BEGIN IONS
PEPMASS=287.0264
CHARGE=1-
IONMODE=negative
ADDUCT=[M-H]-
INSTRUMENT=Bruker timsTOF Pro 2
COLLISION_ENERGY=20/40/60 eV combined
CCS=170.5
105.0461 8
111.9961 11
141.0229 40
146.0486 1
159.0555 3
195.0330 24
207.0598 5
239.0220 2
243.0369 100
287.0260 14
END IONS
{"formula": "C11H13ClN2O3S", "precursor_ion": "C11H12ClN2O3S-", "fragments": "243.0369 C10H12ClN2OS-; 195.0330 C9H8ClN2O-; 141.0229 C6H6ClN2-; 111.9961 C5H3ClN-; 105.0461 C6H5N2-", "neutral_losses": "CO2 (carbon dioxide) to 243.0369", "rdbe": "6", "groups": "carboxylic acid, amide, thioether, pyridine, aryl chloride", "smiles": "CSCCC(NC(=O)c1cc(Cl)ccn1)C(=O)O"}
